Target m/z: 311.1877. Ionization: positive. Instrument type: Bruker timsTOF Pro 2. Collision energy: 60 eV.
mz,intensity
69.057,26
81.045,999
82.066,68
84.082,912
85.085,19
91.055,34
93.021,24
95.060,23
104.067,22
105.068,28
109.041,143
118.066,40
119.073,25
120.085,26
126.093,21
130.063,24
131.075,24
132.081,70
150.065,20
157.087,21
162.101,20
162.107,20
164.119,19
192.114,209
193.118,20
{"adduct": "[M+H]+", "formula": "C18H22N4O", "smiles": "O=C(Cc1ccn[nH]1)N1CCCC1CN1CCc2ccccc21"}
